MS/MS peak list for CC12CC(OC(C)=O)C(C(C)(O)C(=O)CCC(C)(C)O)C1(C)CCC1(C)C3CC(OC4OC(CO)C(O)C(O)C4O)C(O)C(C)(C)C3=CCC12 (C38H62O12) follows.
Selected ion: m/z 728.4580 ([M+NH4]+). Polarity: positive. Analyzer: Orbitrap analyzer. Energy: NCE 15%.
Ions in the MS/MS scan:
113.096|0.81; 141.091|0.04; 167.107|0.04; 185.117|0.12; 313.253|0.03; 315.232|0.03; 435.326|0.10; 453.337|0.27; 471.348|0.41; 489.358|0.66; 633.400|0.16; 651.411|1.00
